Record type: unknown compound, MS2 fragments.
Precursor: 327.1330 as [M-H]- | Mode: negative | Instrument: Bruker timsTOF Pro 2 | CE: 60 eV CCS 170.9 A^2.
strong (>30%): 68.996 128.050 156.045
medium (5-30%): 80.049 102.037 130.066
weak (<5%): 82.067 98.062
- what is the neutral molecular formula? C16H19F3N2O2
- Proposed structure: O=C(NC1(C(F)(F)F)CCc2ccccc21)N1CCCC1CO
- Which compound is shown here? 2-(hydroxymethyl)-N-[1-(trifluoromethyl)-2,3-dihydro-1H-inden-1-yl]pyrrolidine-1-carboxamide
